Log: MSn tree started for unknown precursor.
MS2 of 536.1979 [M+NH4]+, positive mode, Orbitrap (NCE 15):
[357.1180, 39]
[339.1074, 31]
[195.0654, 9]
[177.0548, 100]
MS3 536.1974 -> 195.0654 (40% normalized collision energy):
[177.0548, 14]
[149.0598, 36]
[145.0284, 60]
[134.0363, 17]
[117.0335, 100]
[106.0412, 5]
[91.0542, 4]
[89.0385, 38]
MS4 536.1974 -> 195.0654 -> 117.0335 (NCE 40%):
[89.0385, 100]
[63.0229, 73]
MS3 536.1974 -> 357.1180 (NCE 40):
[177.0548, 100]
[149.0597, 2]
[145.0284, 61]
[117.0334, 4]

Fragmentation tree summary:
C22H34NO14+ -(C12H23NO10)-> C10H11O4+ -(C2H6O3)-> C8H5O+
C22H34NO14+ -(C6H13NO5)-> C16H21O9+
FORMULA	C22H30O14
CLASS	Phenylpropanoids and polyketides > Cinnamic acids and derivatives > Hydroxycinnamic acids and derivatives
NP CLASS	Shikimates and Phenylpropanoids > Phenylpropanoids (C6-C3)
SMILES	COc1cc(C=CC(=O)OCC2OC(OC3(CO)OC(CO)C(O)C3O)C(O)C(O)C2O)ccc1O
NAME	Arillatose B
REPORTED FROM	Beta vulgaris
